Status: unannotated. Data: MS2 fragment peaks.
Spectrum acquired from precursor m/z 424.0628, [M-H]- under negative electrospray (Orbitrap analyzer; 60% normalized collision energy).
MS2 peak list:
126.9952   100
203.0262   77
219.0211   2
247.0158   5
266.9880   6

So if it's [M-H]-, the molecule itself is 424.0628 + 1.0073 = 425.0701 Da.
Candidates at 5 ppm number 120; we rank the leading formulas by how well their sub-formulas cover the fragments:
C16H14F2N5O5P 0.0 ppm, 100%
C19H20ClNO6S +0.2 ppm, 100%
C16H14F3N7S2 -0.8 ppm, 100%
C12H11F4N7O6 -1.5 ppm, 100%
Both C19H20ClNO6S and C16H14F3N7S2 annotate the same product ions, yet the formula is C19H20ClNO6S (+0.2 ppm, RDBE 10).
Subformula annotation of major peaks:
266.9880 C12H8ClO3S-, loss of C7H11NO3
203.0262 C12H8ClO-, loss of C7H11NO5S
126.9952 C6H4ClO-, loss of C13H15NO5S
For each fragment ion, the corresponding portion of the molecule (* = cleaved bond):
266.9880 *S(=O)(=O)c1ccc(Oc2ccc(Cl)cc2)cc1
203.0262 *c1ccc(Oc2ccc(Cl)cc2)cc1
126.9952 *Oc1ccc(Cl)cc1
What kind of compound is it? Diphenylethers
Result: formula C19H20ClNO6S, SMILES O=C(NO)C1(CS(=O)(=O)c2ccc(Oc3ccc(Cl)cc3)cc2)CCOCC1
